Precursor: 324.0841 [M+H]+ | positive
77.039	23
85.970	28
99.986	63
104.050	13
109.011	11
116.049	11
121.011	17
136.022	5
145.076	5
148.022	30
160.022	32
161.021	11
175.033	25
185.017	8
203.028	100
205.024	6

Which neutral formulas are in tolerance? C13H17Cl2F2N3 (+0.2 ppm), C14H17N3O2S2 (+1.9 ppm), C16H18ClNO2S (+6.6 ppm), C18H13NO5 (-7.9 ppm); 68 CHNOPSFCl formulas within 10 ppm. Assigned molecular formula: C14H17N3O2S2. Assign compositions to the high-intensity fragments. 203.028 C10H7N2OS+, 185.017 C10H5N2S+, 175.033 C9H7N2S+, 160.022 C9H6NS+, 77.039 C6H5+. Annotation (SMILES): CC(CS(C)=O)NC(=O)Nc1cc(-c2ccccc2)ns1. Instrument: Bruker timsTOF Pro 2. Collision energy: 60 eV. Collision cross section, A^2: 174.1.
